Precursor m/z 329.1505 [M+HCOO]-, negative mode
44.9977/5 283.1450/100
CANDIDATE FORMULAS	C17H20N2O2 (-0.6 ppm), C8H22FN6O2P (-1.0 ppm), C9H22ClFN6O (-1.6 ppm), C10H20N8S (-3.0 ppm), C10H17FN8O (+4.8 ppm); 13 CHNOPSFCl formulas within 5 ppm
FORMULA	C17H20N2O2
FRAGMENTS	283.1450 C17H19N2O2-
RDBE	9
SMILES	O=C(NCC1(CO)CCCC1)c1ccnc2ccccc12
INSTRUMENT	Orbitrap ID-X
COLLISION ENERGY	NCE 15%
